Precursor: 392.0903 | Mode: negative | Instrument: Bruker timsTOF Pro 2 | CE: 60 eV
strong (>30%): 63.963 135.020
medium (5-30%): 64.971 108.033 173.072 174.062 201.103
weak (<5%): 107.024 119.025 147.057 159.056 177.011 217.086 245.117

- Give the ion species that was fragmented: [M-H]-
- what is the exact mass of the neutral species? 393.0970
- Which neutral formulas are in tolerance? C13H12F5N7O2 (+0.8 ppm), C15H18F3N3O4S (+1.4 ppm), C21H19N3OS2 (+1.6 ppm), C12H26Cl2FN5S2 (-3.8 ppm); 160 CHNOPSFCl formulas within 10 ppm
- what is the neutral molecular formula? C15H18F3N3O4S
- Sum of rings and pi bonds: 7
- What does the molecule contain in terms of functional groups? sulfone; urea; pyridine; trifluoromethyl
- Suggested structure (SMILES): N(C(=O)N1CCC2CCC(C1)S2(=O)=O)c1ccc(OCC(F)(F)F)nc1
- Name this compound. 9,9-dioxo-N-[6-(2,2,2-trifluoroethoxy)pyridin-3-yl]-9lambda6-thia-3-azabicyclo[4.2.1]nonane-3-carboxamide
